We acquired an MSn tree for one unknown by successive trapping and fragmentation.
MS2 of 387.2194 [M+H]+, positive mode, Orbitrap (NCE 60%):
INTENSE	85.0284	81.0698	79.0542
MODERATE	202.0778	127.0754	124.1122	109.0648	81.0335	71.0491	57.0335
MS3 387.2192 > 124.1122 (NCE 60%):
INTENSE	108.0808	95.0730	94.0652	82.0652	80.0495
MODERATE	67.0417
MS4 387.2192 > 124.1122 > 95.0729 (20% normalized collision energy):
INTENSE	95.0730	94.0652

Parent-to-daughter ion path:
C21H28FN4O2+ -(C13H14FN3O2)-> C8H14N+ -(C2H5)-> C6H9N+
Formula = C21H27FN4O2
Smiles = C(CC(=O)NC1(C2CCN(c3ncc(C#N)cc3F)CC2)CC1)C1CCCO1
